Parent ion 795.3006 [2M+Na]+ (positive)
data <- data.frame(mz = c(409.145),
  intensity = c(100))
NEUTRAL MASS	386.1554
FORMULA	C20H20F2N4O2
PRECURSOR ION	C40H40F4N8NaO4+
INSTRUMENT	Bruker timsTOF Pro 2
COLLISION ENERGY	40 eV
CCS	274.8
